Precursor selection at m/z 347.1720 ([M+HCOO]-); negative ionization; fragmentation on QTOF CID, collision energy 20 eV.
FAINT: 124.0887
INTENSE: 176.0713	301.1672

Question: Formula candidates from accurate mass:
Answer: C16H22N4O2 (-1.6 ppm), C11H25F3N4S (-4.7 ppm), C13H23FN4O3 (-5.4 ppm); 18 CHNOPSFCl formulas within 10 ppm
Question: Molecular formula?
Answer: C16H22N4O2
Question: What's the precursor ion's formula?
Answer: C17H23N4O4-
Question: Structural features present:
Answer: alcohol, urea, benzene ring, pyrazole
Question: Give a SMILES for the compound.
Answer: CC(C)n1nccc1NC(=O)NC(CO)Cc1ccccc1
Question: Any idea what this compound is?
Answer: 1-[(2R)-1-hydroxy-3-phenylpropan-2-yl]-3-[1-(propan-2-yl)-1H-pyrazol-5-yl]urea
